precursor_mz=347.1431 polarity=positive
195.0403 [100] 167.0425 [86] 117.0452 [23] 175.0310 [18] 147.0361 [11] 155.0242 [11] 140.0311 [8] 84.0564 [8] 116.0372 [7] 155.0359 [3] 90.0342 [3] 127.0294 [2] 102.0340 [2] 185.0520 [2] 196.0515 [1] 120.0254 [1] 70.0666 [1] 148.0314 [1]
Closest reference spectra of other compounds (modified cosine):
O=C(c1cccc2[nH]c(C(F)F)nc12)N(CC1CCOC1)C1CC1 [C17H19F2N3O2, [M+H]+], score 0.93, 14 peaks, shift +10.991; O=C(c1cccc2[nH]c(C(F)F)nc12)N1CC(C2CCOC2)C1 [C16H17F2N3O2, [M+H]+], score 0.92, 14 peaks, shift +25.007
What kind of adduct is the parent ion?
[M+H]+
Which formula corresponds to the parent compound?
C16H16F2N6O
Product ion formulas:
175.0310 C9H4FN2O+, 167.0425 C8H5F2N2+, 155.0242 C9H3N2O+, 117.0452 C7H5N2+, 84.0564 C3H6N3+
Annotation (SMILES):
Cn1cnnc1C1CCCN1C(=O)c1cccc2[nH]c(C(F)F)nc12
Instrument:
Bruker timsTOF Pro 2
Energy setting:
60 eV
CCS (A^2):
182.7
